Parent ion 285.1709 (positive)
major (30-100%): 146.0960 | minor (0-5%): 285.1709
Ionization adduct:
[M+H]+
So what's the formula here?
C16H20N4O
Can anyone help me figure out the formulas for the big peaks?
146.0960 C10H12N+
Annotation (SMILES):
Cc1ccc2c(c1)N(Cc1nnc3n1CCOCC3)CC2
Which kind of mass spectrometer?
Orbitrap ID-X
Collision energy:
30% (normalized)
